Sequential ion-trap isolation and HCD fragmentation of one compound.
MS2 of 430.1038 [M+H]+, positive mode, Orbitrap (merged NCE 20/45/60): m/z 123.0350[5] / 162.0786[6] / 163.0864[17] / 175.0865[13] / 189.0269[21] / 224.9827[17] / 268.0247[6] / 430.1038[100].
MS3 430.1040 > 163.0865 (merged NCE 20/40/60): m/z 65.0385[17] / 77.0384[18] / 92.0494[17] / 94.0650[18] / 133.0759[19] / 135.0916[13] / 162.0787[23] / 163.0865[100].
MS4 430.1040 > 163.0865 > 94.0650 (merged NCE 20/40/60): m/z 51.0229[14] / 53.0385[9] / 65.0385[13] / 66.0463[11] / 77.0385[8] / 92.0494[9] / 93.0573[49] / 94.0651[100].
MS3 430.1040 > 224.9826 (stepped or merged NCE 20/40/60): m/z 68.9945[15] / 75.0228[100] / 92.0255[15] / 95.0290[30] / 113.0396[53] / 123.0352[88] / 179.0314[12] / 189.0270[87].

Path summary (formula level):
C18H19F3N3O4S+ -(C9H8F3NO3S)-> C9H11N2O+ -(C3H3NO)-> C6H8N+
C18H19F3N3O4S+ -(C11H15N3O)-> C7H4F3O3S+
formula: C18H18F3N3O4S
smiles: Cc1nn(CCNS(=O)(=O)c2ccc(OC(F)(F)F)cc2)c(C)c1-c1ccco1
